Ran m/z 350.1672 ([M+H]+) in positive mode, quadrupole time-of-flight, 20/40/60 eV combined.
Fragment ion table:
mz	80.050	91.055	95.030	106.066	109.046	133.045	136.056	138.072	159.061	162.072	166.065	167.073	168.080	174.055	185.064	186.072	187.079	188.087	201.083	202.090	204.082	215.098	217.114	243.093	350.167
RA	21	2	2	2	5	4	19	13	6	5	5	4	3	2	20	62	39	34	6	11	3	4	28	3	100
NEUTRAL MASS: 349.1590
PRECURSOR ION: C21H21FN3O+
FRAGMENTS: 217.114 C13H14FN2+; 188.087 C12H11FN+; 187.079 C12H10FN+; 186.072 C12H9FN+; 185.064 C12H8FN+; 138.072 C8H9FN+; 136.056 C8H7FN+; 80.050 C5H6N+
DIAGNOSTIC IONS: 109.046 = fluorobenzyl
FORMULA: C21H20FN3O
RDBE: 13
GROUPS: urea, benzene ring, pyridine, aryl fluoride
SMILES: Cc1ccccc1NC(=O)N(C)C(c1ccc(F)cc1)c1cccnc1
NAME: 3-[(4-fluorophenyl)(pyridin-3-yl)methyl]-3-methyl-1-(2-methylphenyl)urea
